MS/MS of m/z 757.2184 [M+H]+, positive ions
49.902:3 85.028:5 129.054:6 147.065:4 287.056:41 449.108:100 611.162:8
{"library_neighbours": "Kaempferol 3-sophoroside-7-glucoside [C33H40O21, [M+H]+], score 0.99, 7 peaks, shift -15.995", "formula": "C33H40O20", "fragments": "611.162 C27H31O16+; 449.108 C21H21O11+; 287.056 C15H11O6+; 147.065 C6H11O4+; 129.054 C6H9O3+; 85.028 C4H5O2+", "np_class": "Shikimates and Phenylpropanoids; Flavonoids; Flavonols", "smiles": "CC1OC(OC2C(Oc3c(-c4ccc(O)cc4)oc4cc(OC5OC(CO)C(O)C(O)C5O)cc(O)c4c3=O)OC(CO)C(O)C2O)C(O)C(O)C1O", "name": "Kaempferol 3-O-neohesperidoside 7-O-glucoside", "reported_from": "Blackstonia perfoliata, Allium ursinum and others", "instrument": "Orbitrap ID-X", "collision_energy": "NCE 15%"}
